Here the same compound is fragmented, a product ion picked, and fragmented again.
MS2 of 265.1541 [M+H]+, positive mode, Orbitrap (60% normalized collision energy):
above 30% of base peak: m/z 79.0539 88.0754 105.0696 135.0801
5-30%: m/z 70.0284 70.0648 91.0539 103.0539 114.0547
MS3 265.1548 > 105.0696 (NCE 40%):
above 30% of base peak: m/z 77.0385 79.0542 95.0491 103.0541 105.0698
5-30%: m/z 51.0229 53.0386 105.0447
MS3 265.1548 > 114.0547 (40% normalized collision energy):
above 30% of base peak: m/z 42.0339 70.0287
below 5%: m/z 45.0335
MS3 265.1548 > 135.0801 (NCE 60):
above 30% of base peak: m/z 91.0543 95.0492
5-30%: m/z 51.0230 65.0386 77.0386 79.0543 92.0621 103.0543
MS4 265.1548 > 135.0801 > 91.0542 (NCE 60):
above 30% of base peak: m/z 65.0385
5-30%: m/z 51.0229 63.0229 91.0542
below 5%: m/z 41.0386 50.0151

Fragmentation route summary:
C14H21N2O3+ -(C6H12N2O3)-> C8H9+
C14H21N2O3+ -(C9H13NO)-> C5H8NO2+
C14H21N2O3+ -(C5H10N2O2)-> C9H11O+ -(C2H4O)-> C7H7+
Q: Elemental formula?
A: C14H20N2O3
Q: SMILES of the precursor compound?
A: COc1cc(C)cc(CNC(=O)N2CCOCC2)c1
